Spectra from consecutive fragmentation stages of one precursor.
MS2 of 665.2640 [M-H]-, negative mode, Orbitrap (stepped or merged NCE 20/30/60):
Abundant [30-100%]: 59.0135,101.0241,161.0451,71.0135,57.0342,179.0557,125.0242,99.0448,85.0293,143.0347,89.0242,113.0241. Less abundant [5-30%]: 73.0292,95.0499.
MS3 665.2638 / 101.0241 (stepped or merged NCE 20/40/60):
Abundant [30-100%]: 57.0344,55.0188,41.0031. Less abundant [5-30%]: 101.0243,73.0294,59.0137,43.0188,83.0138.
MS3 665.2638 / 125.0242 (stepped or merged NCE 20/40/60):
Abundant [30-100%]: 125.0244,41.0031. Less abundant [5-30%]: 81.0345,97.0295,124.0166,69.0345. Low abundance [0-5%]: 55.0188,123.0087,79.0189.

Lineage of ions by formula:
C29H45O17-, minus C25H40O14 gives C4H5O3-
C29H45O17-, minus C23H40O14 gives C6H5O3-
1. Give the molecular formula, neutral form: C29H46O17
2. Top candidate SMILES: C(=O)(O)CC(C)(O)CC(=O)OCC1OC(OC(C)(C=C)CCC=C(C)C(=O)OC)C(O)C(O)C1OC1OC(CO)C(O)C(O)C1O
